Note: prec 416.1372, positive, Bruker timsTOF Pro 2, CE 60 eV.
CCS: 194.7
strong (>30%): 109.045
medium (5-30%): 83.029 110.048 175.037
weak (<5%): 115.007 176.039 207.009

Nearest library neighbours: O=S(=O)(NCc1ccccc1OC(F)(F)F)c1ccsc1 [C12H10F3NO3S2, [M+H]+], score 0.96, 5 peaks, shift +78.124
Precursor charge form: [M+H]+
Formula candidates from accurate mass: C17H20F3N5O2S (+2.3 ppm), C18H26ClN3O4S (-8.0 ppm), C13H22F5NO8 (+8.1 ppm), C17H25F4NO2S2 (+8.8 ppm), C18H32Cl2FNS2 (-9.2 ppm); 173 CHNOPSFCl formulas within 10 ppm
Empirical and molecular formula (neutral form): C17H20F3N5O2S
Any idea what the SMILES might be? c1ccc(OC(F)(F)F)c(CNC(=O)CSc2nnnn2C2CCCCC2)c1
